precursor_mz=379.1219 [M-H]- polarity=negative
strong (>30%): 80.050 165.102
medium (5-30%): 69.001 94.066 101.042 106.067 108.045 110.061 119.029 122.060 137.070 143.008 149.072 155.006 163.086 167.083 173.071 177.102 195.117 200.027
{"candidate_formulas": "C17H18F2N4O4 (-1.1 ppm), C19H22ClFN2O3 (-3.0 ppm), C12H16N10O5 (-3.5 ppm); 131 CHNOPSFCl formulas within 10 ppm", "formula": "C19H22ClFN2O3", "fragments": "165.102 C9H13N2O-, 155.006 C8H5ClF-, 122.060 C7H8NO-, 110.061 C6H8NO-, 80.050 C5H6N-", "smiles": "O=C(NC1CC1)C1CC2OCCC2N1C(=O)CCc1ccc(Cl)c(F)c1", "instrument": "Bruker timsTOF Pro 2", "collision_energy": "60 eV", "ccs": "188.2"}
